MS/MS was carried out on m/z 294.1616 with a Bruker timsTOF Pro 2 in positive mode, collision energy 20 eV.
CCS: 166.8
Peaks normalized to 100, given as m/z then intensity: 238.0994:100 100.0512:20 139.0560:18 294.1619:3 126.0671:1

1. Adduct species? [M+H]+
2. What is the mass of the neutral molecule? 293.1540
3. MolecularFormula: C15H20FN3O2
4. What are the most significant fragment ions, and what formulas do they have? 238.0994 C11H13FN3O2+; 139.0560 C8H8FO+; 100.0512 C3H6N3O+
5. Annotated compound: 1-tert-butyl-4-[2-(2-fluorophenoxy)ethyl]-3-methyl-4,5-dihydro-1H-1,2,4-triazol-5-one
6. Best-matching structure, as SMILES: c1ccc(OCCn2c(C)nn(C(C)(C)C)c2=O)c(F)c1
